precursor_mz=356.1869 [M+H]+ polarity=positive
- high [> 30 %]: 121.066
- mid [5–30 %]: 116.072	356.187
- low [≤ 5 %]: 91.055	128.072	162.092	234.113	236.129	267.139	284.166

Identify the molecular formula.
C21H25NO4
Which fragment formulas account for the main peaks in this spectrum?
284.166 C18H22NO2+; 234.113 C13H16NO3+; 162.092 C10H12NO+; 121.066 C8H9O+; 116.072 C5H10NO2+
Compound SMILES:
COc1cccc(COC(C)C(=O)N2CCOc3ccc(C)cc3C2)c1
Instrument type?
Bruker timsTOF Pro 2
Which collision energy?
20 eV
CCS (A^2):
177.8
